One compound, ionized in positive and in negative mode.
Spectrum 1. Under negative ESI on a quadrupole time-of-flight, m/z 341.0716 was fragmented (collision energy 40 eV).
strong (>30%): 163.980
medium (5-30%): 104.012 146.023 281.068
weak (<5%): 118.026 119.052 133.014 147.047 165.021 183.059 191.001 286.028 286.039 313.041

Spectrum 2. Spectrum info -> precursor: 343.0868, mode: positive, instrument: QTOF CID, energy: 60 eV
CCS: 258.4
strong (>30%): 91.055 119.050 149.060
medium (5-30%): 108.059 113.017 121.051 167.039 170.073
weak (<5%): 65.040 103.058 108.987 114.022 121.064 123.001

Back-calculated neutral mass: 342.0789 from 341.0716 as [M-H]-, 342.0795 from 343.0868 as [M+H]+.
Formula	C16H14N4O3S
Fragments	from the [M-H]- precursor, 313.041 C14H9N4O3S-; 286.028 C13H8N3O3S-; 281.068 C14H9N4O3-; 146.023 C8H4NO2-
Smiles	CC(C(=O)Nc1nc2n(c1C#N)CCS2)c1ccc2c(c1)OCO2
Name	2-(1,3-dioxaindan-5-yl)-N-{5-cyano-2H,3H-imidazo[2,1-b][1,3]thiazol-6-yl}propanamide
